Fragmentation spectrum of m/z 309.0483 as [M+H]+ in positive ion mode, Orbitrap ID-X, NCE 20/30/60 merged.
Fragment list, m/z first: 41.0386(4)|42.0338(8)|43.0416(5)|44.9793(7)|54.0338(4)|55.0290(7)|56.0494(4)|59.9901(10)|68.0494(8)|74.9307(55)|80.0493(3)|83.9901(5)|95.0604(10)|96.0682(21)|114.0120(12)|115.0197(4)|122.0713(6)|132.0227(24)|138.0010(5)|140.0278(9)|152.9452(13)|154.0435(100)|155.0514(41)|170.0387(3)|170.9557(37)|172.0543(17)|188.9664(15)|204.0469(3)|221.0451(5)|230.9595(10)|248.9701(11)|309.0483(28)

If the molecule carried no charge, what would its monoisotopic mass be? 308.0402. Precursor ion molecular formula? C12H13N4O2S2+. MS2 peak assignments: 154.0435 C6H8N3S+; 140.0278 C5H6N3S+; 114.0120 C3H4N3S+. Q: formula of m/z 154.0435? C6H8N3S+. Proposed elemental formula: C12H12N4O2S2. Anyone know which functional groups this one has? nitro; thioether; benzene ring. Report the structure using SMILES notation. C=CCn1c(CSc2ccccc2[N+](=O)[O-])n[nH]c1=S.
